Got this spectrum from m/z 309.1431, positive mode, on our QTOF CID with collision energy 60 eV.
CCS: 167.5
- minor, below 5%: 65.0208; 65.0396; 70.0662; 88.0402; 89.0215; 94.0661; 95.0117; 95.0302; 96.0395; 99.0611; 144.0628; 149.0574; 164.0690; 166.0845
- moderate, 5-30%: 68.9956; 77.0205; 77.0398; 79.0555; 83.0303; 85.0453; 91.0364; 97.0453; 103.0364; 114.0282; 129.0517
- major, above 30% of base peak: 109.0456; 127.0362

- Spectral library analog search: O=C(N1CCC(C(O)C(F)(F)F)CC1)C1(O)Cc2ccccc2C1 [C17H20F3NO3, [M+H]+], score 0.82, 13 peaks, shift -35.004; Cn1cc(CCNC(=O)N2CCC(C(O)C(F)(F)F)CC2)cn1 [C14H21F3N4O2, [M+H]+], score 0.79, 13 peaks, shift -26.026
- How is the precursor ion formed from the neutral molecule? [M+H]+
- Best-fit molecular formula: C13H19F3N2O3
- Hydrogen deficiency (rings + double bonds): 4
- Structure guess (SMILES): O=C(NC1C2COCC21)N1CCCC(O)(C(F)(F)F)CC1
- Common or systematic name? 4-hydroxy-N-[(1R,5S,6R)-3-oxabicyclo[3.1.0]hexan-6-yl]-4-(trifluoromethyl)azepane-1-carboxamide
